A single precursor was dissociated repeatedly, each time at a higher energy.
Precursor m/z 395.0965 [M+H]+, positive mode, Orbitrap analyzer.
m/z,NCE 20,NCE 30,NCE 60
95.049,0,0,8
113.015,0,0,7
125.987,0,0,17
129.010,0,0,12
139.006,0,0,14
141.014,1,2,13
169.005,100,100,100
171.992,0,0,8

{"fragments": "169.005 C8H6ClO2+, 141.014 C7H3F2O+, 129.010 C6H6ClO+, 125.987 C6H3ClO+", "formula": "C19H17ClF2N2O3", "smiles": "COc1ccc(Cl)cc1C(=O)N1CCN(C(=O)c2ccc(F)cc2F)CC1", "name": "1-(5-chloro-2-methoxybenzoyl)-4-(2,4-difluorobenzoyl)piperazine"}
